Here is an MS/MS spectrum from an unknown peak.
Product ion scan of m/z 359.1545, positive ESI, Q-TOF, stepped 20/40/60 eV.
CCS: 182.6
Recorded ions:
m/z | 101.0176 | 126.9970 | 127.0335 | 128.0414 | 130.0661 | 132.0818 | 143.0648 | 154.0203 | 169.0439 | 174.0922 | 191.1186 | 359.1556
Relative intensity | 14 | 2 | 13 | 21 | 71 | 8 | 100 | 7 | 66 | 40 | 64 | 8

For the [M+H]+ case the neutral comes to 359.1545 - 1.0073 = 358.1472 Da.
77 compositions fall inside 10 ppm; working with C18H22N4O2S (+2.4 ppm; RDBE 10).
Fragment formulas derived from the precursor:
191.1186 C11H15N2O+, loss of C7H8N2OS
174.0922 C11H12NO+, loss of C7H11N3OS
169.0439 C7H9N2OS+, loss of C11H14N2O
143.0648 C6H11N2S+, loss of C12H12N2O2
132.0818 C9H10N+, loss of C9H13N3O2S
130.0661 C9H8N+, loss of C9H15N3O2S; indolylmethyl (quinolinium)
128.0414 C5H8N2S+, loss of C13H15N2O2
127.0335 C5H7N2S+, loss of C13H16N2O2
101.0176 C3H5N2S+, loss of C15H18N2O2
Formula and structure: C18H22N4O2S; CC(C)c1cnc(NC(=O)NC(CO)Cc2c[nH]c3ccccc23)s1
